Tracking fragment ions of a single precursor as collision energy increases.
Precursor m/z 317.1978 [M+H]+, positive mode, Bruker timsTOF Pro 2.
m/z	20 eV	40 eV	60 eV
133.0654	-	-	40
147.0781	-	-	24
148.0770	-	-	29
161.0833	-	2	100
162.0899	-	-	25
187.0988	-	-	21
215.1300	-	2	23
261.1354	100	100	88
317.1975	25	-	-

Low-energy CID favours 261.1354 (C13H17N4O2+), whereas high-energy CID favours 161.0833 (C8H9N4+).
Product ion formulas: 261.1354 C13H17N4O2+, 215.1300 C12H15N4+, 187.0988 C10H11N4+, 161.0833 C8H9N4+, 148.0770 C9H10NO+. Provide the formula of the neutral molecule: C17H24N4O2. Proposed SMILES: Cn1ncc2c(N3CCC(C(=O)OC(C)(C)C)CC3)ccnc21.
